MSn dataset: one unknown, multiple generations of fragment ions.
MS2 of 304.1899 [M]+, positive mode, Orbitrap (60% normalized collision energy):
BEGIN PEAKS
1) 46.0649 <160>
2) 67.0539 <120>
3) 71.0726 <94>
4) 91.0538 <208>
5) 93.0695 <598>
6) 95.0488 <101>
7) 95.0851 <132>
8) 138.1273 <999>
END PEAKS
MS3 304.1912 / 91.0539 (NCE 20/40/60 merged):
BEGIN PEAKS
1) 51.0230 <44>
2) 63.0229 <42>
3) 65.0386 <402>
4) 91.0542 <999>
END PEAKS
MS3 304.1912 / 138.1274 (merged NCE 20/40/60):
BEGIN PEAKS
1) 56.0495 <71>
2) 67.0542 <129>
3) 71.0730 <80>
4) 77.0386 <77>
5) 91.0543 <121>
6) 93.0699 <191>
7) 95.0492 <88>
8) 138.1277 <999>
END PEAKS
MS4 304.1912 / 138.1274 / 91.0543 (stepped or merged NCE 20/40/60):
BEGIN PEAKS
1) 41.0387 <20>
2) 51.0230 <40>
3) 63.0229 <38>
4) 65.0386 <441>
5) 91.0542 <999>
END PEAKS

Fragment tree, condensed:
C18H26NO3+, minus C11H19NO3 gives C7H7+
C18H26NO3+, minus C9H10O3 gives C9H16N+, minus C2H9N gives C7H7+
So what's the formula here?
C18H26NO3+
Assigned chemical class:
Alkaloids and derivatives > Tropane alkaloids
Known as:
Methylatropine
Predicted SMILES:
C[N+]1(C)C2CCC1CC(OC(=O)C(CO)c1ccccc1)C2
